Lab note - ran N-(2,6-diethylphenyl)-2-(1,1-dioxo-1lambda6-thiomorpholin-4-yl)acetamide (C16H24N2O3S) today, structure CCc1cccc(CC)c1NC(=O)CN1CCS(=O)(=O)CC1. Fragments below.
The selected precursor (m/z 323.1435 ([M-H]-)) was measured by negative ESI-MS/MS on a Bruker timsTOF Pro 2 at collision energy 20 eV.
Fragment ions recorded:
m/z	Abundance	ion
205.1346	100	C12H17N2O-
217.1358	3	C13H17N2O-
231.1503	29	C14H19N2O-
259.1820	20	C16H23N2O-
323.1445	33	C16H23N2O3S-
CCS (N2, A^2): 177.2
